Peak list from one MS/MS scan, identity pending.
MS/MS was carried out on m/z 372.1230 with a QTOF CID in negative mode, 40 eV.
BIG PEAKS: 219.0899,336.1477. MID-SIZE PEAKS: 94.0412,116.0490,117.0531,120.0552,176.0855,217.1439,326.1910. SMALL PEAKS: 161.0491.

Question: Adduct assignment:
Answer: [M+Cl]-
Question: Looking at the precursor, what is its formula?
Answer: C18H19ClN5O2-
Question: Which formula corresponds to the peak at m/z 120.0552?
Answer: C6H6N3-
Question: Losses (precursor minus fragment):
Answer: ClH (hydrogen chloride) to 336.1477
Question: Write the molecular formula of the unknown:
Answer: C18H19N5O2
Question: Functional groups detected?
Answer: amide; aniline nitrogen; pyridine; pyrimidine
Question: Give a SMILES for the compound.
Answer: n12ccccc1cc(C(=O)NC1CCOCC1Nc1ccncn1)c2
